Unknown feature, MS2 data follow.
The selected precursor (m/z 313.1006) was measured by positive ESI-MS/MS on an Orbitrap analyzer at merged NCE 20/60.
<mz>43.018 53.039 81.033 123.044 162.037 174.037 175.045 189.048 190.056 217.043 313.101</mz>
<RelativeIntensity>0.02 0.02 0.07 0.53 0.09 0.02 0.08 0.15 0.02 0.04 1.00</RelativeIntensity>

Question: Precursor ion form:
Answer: [M+H]+
Question: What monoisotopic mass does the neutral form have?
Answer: 312.0932
Question: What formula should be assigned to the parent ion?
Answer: C17H17N2O2S+
Question: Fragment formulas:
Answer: 189.048 C10H9N2S+, 175.045 C10H9NS+, 162.037 C9H8NS+, 123.044 C7H7O2+, 81.033 C5H5O+
Question: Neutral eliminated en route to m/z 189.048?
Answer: C7H8O2
Question: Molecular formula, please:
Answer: C17H16N2O2S
Question: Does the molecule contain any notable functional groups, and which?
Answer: amide; pyridine; furan; thiophene
Question: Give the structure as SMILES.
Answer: Cc1cc(C(=O)NCc2ccnc(-c3ccsc3)c2)c(C)o1
